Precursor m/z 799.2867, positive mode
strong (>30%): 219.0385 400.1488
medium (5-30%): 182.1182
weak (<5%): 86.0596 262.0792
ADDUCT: [2M+H]+
NEUTRAL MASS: 399.1406
FORMULA: C18H20F3N3O4
FRAGMENTS: 86.0596 C4H8NO+
SMILES: CCc1ccc(C2COCCN2C(=O)Nc2cnc(C(F)(F)F)cc2OC)o1
NAME: 3-(5-ethylfuran-2-yl)-N-[4-methoxy-6-(trifluoromethyl)pyridin-3-yl]morpholine-4-carboxamide
INSTRUMENT: Bruker timsTOF Pro 2
COLLISION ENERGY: stepped 20/40/60 eV
CCS: 271.2
